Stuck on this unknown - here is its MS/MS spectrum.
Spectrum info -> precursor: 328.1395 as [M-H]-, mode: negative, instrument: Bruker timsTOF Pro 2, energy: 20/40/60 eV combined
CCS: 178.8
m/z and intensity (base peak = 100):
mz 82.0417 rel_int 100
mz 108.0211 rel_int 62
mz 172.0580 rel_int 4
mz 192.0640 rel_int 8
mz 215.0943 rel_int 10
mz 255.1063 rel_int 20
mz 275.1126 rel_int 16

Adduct [M-H]- -> M = 328.1395 + 1.0073 = 329.1468 Da
10 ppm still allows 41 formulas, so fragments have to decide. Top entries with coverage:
C14H18F3N5O +1.3 ppm, 100%
C16H24FNO3S +2.1 ppm, 98%
C10H25FN5O2PS +5.2 ppm, 100%
C14H23F4NOS +9.5 ppm, 100%
Parsimony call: C14H18F3N5O (+1.3 ppm, RDBE 7) beats C14H23F4NOS, which covers the fragments equally but needs more heteroatom kinds.
Formulas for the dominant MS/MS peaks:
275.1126 C11H14F3N4O-, loss of C3H3N
255.1063 C11H13F2N4O-, loss of C3H4FN
215.0943 C11H11N4O-, loss of C3H6F3N
192.0640 C8H9F3NO-, loss of C6H8N4
172.0580 C8H8F2NO-, loss of C6H9FN4
108.0211 C4H2N3O-, loss of C10H15F3N2
In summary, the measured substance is N#CCCn1ccc(NC(=O)NC(C2CCCC2)C(F)(F)F)n1, of composition C14H18F3N5O.
